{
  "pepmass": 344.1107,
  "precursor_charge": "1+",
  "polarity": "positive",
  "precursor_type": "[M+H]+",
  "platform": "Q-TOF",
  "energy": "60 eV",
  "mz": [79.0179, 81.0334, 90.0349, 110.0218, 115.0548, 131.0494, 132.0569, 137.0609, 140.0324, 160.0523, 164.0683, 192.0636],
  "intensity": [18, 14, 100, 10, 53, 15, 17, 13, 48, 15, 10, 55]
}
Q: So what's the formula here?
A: C16H16F3NO4
Q: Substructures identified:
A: amide; methoxy; benzene ring; furan; trifluoromethyl
Q: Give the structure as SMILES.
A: COc1ccccc1OCc1ccc(C(=O)N(C)CC(F)(F)F)o1
